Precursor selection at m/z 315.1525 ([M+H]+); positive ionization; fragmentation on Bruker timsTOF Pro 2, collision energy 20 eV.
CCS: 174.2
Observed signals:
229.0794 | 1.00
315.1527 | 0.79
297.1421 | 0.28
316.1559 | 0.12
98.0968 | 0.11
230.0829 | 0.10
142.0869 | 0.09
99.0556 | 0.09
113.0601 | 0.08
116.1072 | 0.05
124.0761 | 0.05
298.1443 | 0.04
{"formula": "C15H20F2N2O3", "smiles": "CC(C)(O)C1CN(C(=O)NCCOc2ccc(F)cc2F)C1"}
